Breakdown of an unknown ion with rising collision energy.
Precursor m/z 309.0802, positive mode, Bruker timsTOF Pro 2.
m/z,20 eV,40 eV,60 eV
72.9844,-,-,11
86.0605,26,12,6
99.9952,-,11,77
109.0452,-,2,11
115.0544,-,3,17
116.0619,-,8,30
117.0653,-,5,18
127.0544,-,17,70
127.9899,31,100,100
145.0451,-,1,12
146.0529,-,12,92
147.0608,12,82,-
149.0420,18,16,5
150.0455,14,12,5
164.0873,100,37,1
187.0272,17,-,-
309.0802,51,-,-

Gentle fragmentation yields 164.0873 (C10H11FN+) as the main ion, while stronger fragmentation makes 127.9899 (C5H3ClNO+) the main ion.
adduct	[M+H]+
fragments	187.0272 C7H8ClN2O2+; 164.0873 C10H11FN+; 147.0608 C10H8F+; 146.0529 C10H7F+; 145.0451 C10H6F+; 127.9899 C5H3ClNO+; 127.0544 C10H7+; 116.0619 C9H8+
formula	C15H14ClFN2O2
smiles	O=C(c1cc(Cl)c[nH]1)N1CC(O)CC1c1ccc(F)cc1
name	1-(4-chloro-1H-pyrrole-2-carbonyl)-5-(4-fluorophenyl)pyrrolidin-3-ol
